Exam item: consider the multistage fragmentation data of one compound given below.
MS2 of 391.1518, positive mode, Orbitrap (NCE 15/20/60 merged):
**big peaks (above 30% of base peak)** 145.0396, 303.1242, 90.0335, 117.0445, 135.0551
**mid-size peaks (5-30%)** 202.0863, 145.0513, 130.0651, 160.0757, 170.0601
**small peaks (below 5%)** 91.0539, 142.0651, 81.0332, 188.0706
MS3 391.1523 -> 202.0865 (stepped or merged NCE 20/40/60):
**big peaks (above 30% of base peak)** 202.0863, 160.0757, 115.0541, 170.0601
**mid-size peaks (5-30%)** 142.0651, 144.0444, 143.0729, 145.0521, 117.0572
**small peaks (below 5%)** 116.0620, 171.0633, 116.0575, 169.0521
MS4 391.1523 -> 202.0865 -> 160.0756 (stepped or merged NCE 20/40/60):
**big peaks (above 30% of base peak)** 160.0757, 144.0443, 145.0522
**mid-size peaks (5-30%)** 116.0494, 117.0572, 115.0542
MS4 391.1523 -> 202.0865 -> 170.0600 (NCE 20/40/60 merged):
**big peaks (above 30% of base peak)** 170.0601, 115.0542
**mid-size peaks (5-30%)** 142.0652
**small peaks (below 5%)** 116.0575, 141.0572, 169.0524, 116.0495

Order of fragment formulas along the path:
C20H19N6O3+ -(C8H7N5O)-> C12H12NO2+ -(C2H2O)-> C10H10NO+
C20H19N6O3+ -(C8H7N5O)-> C12H12NO2+ -(CH4O)-> C11H8NO+
{"adduct": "[M+H]+", "formula": "C20H18N6O3", "smiles": "COC(=O)C(Cc1c[nH]c2ccccc12)NC(=O)c1cccc(-n2cnnn2)c1"}
